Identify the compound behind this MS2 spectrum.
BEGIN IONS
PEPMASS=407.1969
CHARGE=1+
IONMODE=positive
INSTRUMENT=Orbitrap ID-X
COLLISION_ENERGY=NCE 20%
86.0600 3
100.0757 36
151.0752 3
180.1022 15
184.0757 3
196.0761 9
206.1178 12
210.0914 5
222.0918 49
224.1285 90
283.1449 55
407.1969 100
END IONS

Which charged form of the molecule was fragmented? [M+H]+
Identify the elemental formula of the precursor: C24H27N2O4+
Formula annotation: C24H26N2O4
Q: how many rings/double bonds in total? 13
Class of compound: Indoles and derivatives / Carbazoles
What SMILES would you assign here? C(COc1ccccc1OC)NCC(O)COc1cccc2[nH]c3ccccc3c12
Which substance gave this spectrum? carvedilol
